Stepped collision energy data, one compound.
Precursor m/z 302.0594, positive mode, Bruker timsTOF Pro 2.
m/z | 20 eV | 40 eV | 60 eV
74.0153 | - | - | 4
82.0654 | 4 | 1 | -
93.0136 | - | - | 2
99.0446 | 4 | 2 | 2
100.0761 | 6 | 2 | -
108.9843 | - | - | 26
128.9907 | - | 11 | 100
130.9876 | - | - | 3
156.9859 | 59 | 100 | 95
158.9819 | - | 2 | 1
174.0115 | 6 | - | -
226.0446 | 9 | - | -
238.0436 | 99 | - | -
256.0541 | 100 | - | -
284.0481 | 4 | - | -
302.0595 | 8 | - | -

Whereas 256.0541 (C12H12ClFNO2+) is the most intense fragment under gentle conditions, 128.9907 (C6H3ClF+) prevails under harsh ones.
Adduct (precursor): [M+H]+. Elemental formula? C13H13ClFNO4. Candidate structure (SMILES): O=C(NC1(C(=O)O)CCOCC1)c1cc(Cl)ccc1F.
